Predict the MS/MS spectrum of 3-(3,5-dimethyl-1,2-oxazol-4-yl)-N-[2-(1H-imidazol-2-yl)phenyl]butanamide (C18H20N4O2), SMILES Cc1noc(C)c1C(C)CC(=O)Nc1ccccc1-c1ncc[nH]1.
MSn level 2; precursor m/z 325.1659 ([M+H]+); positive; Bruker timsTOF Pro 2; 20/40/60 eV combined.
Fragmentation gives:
strong (>30%): 160.088 [C9H10N3+]
medium (5-30%): 325.166 [C18H21N4O2+] 131.061 [C8H7N2+] 82.065 [C5H8N+] 124.076 [C7H10NO+] 143.061 [C9H7N2+] 116.050 [C8H6N+]
weak (<5%): 119.061 [C7H7N2+] 307.155 [C18H19N4O+]
Collision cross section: 171.9
